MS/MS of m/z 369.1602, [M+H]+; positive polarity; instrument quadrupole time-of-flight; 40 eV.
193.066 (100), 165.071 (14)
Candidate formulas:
C24H20N2O2 (+1.2 ppm), C21H24ClF3 (+2.9 ppm), C10H25N8O3PS (+5.8 ppm), C16H27F2O5P (-9.5 ppm); 82 CHNOPSFCl formulas within 10 ppm
Assigned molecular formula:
C24H20N2O2
Key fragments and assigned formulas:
193.066 C14H9O+; 165.071 C13H9+
Predicted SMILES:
c1c(C(=O)N2Cc3ccccc3CC2C(N)=O)ccc2c1-c1ccccc1C2
